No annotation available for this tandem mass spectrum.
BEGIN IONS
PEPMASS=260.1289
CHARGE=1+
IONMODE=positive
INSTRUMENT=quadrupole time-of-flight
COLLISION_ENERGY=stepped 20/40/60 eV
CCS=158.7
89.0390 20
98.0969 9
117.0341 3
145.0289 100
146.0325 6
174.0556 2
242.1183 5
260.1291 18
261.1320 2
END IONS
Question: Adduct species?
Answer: [M+H]+
Question: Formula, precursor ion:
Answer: C15H18NO3+
Question: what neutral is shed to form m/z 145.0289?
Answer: C6H13NO
Question: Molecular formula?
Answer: C15H17NO3
Question: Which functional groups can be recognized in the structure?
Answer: amide, alcohol, benzene ring, pyrrolidine, furan
Question: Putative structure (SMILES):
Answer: CC1(CO)CCCN1C(=O)c1coc2ccccc12
